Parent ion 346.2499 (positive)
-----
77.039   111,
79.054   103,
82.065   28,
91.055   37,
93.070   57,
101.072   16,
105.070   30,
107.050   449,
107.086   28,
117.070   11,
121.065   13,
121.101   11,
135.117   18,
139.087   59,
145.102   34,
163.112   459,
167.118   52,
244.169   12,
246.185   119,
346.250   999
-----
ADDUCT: [M+H]+
NEUTRAL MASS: 345.2416
FORMULA: C20H31N3O2
FRAGMENTS: 246.185 C16H24NO+, 163.112 C11H15O+, 107.050 C7H7O+
SMILES: CC(C)COc1cccc(CN2CCC(N3CCCNC3=O)CC2)c1
INSTRUMENT: Bruker timsTOF Pro 2
COLLISION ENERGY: 20/40/60 eV combined
CCS: 190.5
